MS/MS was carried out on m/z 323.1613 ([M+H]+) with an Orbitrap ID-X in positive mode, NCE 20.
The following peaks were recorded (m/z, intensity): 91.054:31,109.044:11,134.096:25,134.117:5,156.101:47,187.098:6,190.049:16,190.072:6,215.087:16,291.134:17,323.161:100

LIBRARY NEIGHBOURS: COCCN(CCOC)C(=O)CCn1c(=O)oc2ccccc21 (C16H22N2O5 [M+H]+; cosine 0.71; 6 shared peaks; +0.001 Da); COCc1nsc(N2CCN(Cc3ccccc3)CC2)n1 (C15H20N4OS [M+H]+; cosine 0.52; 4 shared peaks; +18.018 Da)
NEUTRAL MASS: 322.1542
FORMULA: C17H18N6O
PRECURSOR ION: C17H19N6O+
DIAGNOSTIC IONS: 91.054 = benzyl/tropylium
GROUPS: lactam; benzene ring; piperazine; pyrazole; pyrimidine
SMILES: Cn1ncc2c(N3CCN(Cc4ccccc4)C(=O)C3)ncnc21
